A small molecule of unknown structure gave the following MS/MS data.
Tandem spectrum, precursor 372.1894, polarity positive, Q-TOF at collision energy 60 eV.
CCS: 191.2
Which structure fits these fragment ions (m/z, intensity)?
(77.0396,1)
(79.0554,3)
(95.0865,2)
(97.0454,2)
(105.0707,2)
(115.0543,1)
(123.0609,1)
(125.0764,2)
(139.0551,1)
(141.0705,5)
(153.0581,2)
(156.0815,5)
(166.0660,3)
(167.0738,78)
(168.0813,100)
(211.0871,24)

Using [M+H]+, the arithmetic 372.1894 - 1.0073 gives 371.1821 Da for M.
Formula: C21H23F2N3O, +3.2 ppm, RDBE 11 (one of 56 candidates at 10 ppm).
MS2 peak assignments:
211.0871 C13H11N2O+, loss of C8H13F2N
168.0813 C12H10N+, loss of C9H14F2N2O
167.0738 C9H10FNO+, loss of C12H14FN2
166.0660 C9H9FNO+, loss of C12H15FN2
156.0815 C8H11FNO+, loss of C13H13FN2
Which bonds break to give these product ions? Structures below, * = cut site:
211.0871 *C(=O)NCc1cccc(-c2ccccn2)c1
168.0813 *Cc1cccc(-c2ccccn2)c1
The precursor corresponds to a C21H23F2N3O species with structure O=C(NCc1cccc(-c2ccccn2)c1)NC1CCC2(CC1)CC2(F)F.
